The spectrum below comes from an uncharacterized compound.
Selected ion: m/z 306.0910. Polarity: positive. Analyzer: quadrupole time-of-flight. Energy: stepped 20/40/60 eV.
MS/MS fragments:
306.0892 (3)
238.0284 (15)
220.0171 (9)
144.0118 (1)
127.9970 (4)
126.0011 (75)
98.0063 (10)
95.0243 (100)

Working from [M+H]+: M = 306.0910 - 1.0073 = 305.0837 Da.
formula_candidates=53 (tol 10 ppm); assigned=C14H15N3O3S; error=+1.0 ppm; rdbe=9
Breaking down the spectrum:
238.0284 C9H8N3O3S+, loss of C5H8
220.0171 C9H6N3O2S+, loss of C5H10O
126.0011 C5H4NOS+, loss of C9H12N2O2
98.0063 C4H4NS+, loss of C10H12N2O3
95.0243 C4H3N2O+, loss of C10H13NO2S
Everything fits O=C(O)c1csc(NC(=O)c2ccnn2CC2CCC2)c1, a C14H15N3O3S molecule.
